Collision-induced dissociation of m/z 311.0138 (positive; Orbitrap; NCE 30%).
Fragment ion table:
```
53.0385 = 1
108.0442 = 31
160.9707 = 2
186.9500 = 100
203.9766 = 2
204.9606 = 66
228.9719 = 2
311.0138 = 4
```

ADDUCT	[M+H]+
PRECURSOR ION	C11H12BrN4O2+
FRAGMENTS	186.9500 C5H4BrN2O+, 108.0442 C6H6NO+
FORMULA	C11H11BrN4O2
SMILES	Cc1ccc(C=NNC(=O)c2c(Br)cnn2C)o1
